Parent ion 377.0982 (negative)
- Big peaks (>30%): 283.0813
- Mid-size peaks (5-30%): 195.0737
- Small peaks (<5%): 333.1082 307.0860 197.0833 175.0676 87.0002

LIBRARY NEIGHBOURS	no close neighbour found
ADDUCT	[M-H]-
NEUTRAL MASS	378.1052
FORMULA	C16H13F3N6O2
PRECURSOR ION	C16H12F3N6O2-
FRAGMENTS	283.0813 C12H10F3N4O-; 195.0737 C10H9F2N2-; 175.0676 C10H8FN2-
SMILES	Oc1cc(-c2noc(C3(C(F)(F)F)CCN(c4ccccn4)C3)n2)ncn1
INSTRUMENT	Bruker timsTOF Pro 2
COLLISION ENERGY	40 eV
CCS	193.2
